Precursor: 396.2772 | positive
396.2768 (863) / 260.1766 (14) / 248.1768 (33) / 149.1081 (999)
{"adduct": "[M+H]+", "formula": "C23H33N5O", "smiles": "C(=O)(CN1CCN(Cc2c(C)nc3n2CCCC3)CC1)NC(C)c1ccccc1", "instrument": "Bruker timsTOF Pro 2", "collision_energy": "20 eV", "ccs": "198.8"}
